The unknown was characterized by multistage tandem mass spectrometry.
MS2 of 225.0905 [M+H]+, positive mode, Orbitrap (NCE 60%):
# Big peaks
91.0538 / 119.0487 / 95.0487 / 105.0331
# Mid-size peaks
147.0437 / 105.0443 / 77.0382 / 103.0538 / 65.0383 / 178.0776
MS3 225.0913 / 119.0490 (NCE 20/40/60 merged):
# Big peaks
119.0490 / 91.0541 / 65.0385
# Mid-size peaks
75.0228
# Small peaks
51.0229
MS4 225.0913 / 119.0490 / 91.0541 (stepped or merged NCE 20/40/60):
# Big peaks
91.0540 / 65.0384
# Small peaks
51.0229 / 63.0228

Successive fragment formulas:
C15H13O2+, minus C7H6O gives C8H7O+, minus CO gives C7H7+
Question: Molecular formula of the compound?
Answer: C15H12O2
Question: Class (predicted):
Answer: Phenylpropanoids and polyketides > Linear 1,3-diarylpropanoids > Chalcones and dihydrochalcones
Question: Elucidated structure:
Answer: O=C(C=Cc1ccc(O)cc1)c1ccccc1
Question: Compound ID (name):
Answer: 4-Hydroxychalcone
